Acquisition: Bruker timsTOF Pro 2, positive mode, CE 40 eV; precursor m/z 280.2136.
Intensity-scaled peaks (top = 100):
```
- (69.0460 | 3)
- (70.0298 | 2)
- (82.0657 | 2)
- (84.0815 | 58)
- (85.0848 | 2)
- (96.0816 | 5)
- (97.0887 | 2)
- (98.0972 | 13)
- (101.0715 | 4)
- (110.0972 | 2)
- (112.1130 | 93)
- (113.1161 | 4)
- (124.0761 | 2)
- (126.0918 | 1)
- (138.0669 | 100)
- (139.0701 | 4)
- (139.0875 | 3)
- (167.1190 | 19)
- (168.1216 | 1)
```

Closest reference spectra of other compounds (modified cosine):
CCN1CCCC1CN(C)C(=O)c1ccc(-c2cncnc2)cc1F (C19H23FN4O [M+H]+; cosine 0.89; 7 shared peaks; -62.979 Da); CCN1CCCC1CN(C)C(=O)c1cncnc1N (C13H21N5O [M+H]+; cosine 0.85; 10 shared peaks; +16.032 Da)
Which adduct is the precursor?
[M+H]+
Candidate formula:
C14H25N5O
Fragment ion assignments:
138.0669 C6H8N3O+, 112.1130 C7H14N+, 84.0815 C5H10N+
What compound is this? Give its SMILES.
CN(CC1(N(C)C)CCC1)C(=O)NCCn1ccnc1
